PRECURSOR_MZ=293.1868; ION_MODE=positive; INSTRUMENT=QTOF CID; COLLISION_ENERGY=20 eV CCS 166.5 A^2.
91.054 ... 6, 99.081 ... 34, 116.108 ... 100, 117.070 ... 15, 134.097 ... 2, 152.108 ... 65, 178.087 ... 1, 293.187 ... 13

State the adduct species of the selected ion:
[M+H]+
Candidate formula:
C16H24N2O3
MS2 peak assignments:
152.108 C9H14NO+; 117.070 C9H9+; 116.108 C6H14NO+; 99.081 C6H11O+; 91.054 C7H7+
Any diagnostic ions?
91.054 = benzyl/tropylium
Calc. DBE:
6
Candidate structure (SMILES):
CC(NC(=O)NC(CO)Cc1ccccc1)C1CCCO1
